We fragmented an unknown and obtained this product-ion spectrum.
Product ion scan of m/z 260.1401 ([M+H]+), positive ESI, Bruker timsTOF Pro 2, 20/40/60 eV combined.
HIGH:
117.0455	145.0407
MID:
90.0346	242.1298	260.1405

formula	C14H17N3O2
name	3-ethyl-1-(1H-indazole-5-carbonyl)pyrrolidin-3-ol
smiles	c1cc2[nH]ncc2cc1C(=O)N1CCC(O)(CC)C1
